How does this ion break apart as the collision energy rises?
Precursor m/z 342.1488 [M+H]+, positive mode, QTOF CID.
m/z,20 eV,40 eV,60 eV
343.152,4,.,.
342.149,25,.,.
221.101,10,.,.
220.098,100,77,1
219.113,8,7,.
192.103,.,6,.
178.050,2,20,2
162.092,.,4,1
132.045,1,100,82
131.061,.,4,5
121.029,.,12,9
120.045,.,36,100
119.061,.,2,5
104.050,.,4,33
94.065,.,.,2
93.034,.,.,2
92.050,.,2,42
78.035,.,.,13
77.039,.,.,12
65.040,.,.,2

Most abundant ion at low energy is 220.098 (C12H14NO3+); at high energy it is 120.045 (C7H6NO+).
formula	C15H23N3O4S
smiles	CC(C)OCC(=O)Nc1ccc(C(=O)N=S(C)(=O)N(C)C)cc1
